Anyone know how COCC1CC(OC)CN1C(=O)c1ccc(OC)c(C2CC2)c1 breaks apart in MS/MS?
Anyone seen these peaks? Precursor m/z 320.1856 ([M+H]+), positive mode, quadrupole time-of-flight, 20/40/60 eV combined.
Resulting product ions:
pico 175.0767 intens. 100 C11H11O2+
pico 115.0553 intens. 9 C9H7+
pico 320.1869 intens. 8 C18H26NO4+
pico 91.0554 intens. 6 C7H7+
pico 132.0578 intens. 6 C9H8O+
pico 104.0630 intens. 4 C8H8+
pico 131.0501 intens. 3 C9H7O+
pico 288.1604 intens. 3 C17H22NO3+
pico 147.0812 intens. 3 C10H11O+
pico 117.0706 intens. 2 C9H9+
